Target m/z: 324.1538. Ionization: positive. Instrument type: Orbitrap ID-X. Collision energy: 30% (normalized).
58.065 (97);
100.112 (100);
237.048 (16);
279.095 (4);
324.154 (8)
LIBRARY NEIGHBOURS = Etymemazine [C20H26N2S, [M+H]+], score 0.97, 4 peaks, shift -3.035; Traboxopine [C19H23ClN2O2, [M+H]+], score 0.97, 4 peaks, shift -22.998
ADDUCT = [M+H]+
FORMULA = C19H21N3S
FRAGMENTS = 279.095 C17H15N2S+; 237.048 C14H9N2S+; 100.112 C6H14N+; 58.065 C3H8N+
CLASS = Organoheterocyclic compounds > Benzothiazines > Phenothiazines
NAME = Cyamemazine
SMILES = C(C(C)CN(C)C)N1c2ccccc2Sc2ccc(C#N)cc21
